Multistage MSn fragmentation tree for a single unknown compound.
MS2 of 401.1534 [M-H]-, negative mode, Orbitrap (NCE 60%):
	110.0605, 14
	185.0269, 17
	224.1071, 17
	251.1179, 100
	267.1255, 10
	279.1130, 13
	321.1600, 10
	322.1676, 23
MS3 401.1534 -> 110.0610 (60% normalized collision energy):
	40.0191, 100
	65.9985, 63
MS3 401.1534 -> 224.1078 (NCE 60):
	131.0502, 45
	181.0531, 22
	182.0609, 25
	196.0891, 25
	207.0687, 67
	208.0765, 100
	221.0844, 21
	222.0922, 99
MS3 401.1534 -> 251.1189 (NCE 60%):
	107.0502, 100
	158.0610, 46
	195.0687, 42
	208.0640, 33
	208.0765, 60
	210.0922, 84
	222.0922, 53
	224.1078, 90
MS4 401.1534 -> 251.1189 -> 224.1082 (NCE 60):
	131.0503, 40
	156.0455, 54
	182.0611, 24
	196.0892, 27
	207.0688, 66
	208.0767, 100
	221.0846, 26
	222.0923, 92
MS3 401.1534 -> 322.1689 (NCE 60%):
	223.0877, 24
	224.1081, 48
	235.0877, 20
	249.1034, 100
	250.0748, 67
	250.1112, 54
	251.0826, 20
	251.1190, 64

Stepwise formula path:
C21H25N2O4S- -(C15H17NO3S)-> C6H8NO-
Candidate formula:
C21H26N2O4S
What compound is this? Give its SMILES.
COc1ccc(S(=O)(=O)Nc2ccc3c(c2)CCCN3C(=O)C(C)C)cc1C
